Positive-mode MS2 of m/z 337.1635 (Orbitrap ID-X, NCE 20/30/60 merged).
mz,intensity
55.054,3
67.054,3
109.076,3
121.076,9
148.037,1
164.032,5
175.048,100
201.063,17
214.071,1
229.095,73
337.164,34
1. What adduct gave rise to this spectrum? [M+H]+
2. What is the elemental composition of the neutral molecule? C17H19F3N4
3. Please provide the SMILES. CN(c1ccccn1)C1CCN(c2ccc(C(F)(F)F)cn2)CC1
4. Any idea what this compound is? N-methyl-N-{1-[5-(trifluoromethyl)pyridin-2-yl]piperidin-4-yl}pyridin-2-amine
